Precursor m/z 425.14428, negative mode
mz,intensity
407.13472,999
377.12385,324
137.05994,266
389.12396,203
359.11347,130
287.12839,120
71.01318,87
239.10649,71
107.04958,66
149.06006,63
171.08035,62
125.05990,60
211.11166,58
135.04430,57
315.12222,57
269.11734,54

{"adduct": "[M-H]-", "neutral_mass": "426.1526", "formula": "C20H26O10", "fragments": "407.13472 C20H23O9-; 389.12396 C20H21O8-; 377.12385 C19H21O8-; 359.11347 C19H19O7-; 137.05994 C8H9O2-", "np_class": "Terpenoids / Triterpenoids", "name": "yadanziolide A", "smiles": "CC1=CC(=O)C(O)C2(C)C1CC1OC(=O)C(O)C3(O)C4(CO)OCC13C2C(O)C4O", "reported_from": "Brucea javanica, Brucea mollis", "instrument": "Orbitrap ID-X", "collision_energy": "stepped or merged NCE 15/20/60"}
